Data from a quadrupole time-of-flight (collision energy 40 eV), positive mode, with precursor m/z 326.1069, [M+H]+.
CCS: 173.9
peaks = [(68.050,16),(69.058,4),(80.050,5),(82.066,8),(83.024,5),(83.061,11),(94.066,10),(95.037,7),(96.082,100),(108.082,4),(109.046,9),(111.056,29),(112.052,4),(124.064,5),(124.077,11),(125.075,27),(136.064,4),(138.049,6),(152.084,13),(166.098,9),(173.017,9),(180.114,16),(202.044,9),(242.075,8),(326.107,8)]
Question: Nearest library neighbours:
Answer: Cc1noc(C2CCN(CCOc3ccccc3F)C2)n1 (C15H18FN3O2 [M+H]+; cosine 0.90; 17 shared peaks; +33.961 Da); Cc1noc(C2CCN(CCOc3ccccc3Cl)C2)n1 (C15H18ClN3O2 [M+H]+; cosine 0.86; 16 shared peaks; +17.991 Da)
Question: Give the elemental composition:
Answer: C15H17ClFN3O2
Question: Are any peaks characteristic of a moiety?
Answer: 109.046 = fluorobenzyl
Question: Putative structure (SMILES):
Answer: Cc1noc(C2CCN(CCOc3ccc(F)cc3Cl)C2)n1
